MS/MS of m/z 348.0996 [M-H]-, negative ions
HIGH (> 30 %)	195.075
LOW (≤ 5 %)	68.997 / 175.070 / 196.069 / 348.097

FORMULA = C14H18F3N3O2S
FRAGMENTS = 195.075 C7H10F3N2O-
GROUPS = amide, pyrrolidine, thiazole, trifluoromethyl
SMILES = FC(F)(F)CNC(=O)C1CCCN1C(=O)Cc1csc(CC)n1
INSTRUMENT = Bruker timsTOF Pro 2
COLLISION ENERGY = stepped 20/40/60 eV
CCS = 179.5
